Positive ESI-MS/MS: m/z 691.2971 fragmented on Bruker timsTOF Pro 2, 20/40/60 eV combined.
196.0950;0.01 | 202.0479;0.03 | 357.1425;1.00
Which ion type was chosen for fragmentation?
[2M+Na]+
Give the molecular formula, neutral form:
C17H22N2O5
Note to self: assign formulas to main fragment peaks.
357.1425 C17H22N2NaO5+
Moieties:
carboxylic acid; amide; methoxy; benzene ring; piperidine
Compound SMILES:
COCC1(C(=O)O)CCCN(C(=O)CNC(=O)c2ccccc2)C1
Compound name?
3-(methoxymethyl)-1-[2-(phenylformamido)acetyl]piperidine-3-carboxylic acid
